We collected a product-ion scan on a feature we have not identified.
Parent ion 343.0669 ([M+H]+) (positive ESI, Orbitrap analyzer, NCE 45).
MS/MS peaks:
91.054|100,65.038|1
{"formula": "C18H15ClN2OS", "smiles": "Cc1ccc(-n2ncc(SCc3ccccc3)c(Cl)c2=O)cc1"}
